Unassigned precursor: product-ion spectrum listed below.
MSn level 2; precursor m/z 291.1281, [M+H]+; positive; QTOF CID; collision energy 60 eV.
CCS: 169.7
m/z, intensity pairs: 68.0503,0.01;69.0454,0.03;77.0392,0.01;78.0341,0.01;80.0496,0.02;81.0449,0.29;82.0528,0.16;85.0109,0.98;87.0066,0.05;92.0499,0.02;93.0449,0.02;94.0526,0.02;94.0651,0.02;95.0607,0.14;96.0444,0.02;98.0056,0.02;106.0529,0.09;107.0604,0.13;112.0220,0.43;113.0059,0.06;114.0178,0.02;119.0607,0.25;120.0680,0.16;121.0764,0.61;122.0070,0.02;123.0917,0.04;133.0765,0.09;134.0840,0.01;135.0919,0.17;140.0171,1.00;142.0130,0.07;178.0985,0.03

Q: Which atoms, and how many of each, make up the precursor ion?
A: C14H19N4OS+
Q: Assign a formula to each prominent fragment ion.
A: 140.0171 C6H6NOS+; 121.0764 C7H9N2+; 112.0220 C5H6NS+
Q: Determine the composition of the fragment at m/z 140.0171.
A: C6H6NOS+
Q: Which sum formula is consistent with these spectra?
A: C14H18N4OS
Q: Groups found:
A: amide, imidazole, thiazole
Q: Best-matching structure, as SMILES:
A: CCc1ncsc1C(=O)NCC1CCc2nccn2C1
